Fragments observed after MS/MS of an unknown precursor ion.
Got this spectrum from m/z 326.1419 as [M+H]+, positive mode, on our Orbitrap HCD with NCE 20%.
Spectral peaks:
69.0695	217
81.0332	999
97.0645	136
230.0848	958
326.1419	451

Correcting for [M+H]+, the parent compound comes out at 326.1419 - 1.0073 = 325.1346 Da.
formula_candidates=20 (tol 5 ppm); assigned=C16H23NO4S; error=-0.5 ppm; rdbe=6
Subformula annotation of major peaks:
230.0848 C10H16NO3S+, loss of C6H8O
97.0645 C6H9O+, loss of C10H15NO3S
81.0332 C5H5O+, loss of C11H19NO3S
69.0695 C5H9+, loss of C11H15NO4S
Match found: C16H23NO4S / O=C(C1CCCC1)N1CCC(S(=O)(=O)Cc2ccco2)CC1
